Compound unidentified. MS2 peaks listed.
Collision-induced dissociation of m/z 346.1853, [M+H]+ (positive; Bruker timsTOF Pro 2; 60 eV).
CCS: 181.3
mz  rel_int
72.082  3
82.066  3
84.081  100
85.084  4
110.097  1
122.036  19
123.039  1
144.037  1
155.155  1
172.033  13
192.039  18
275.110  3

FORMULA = C15H22F3N5O
SMILES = O=C(Nc1ccn(CC(F)(F)F)n1)N1CCCC1CN1CCCC1
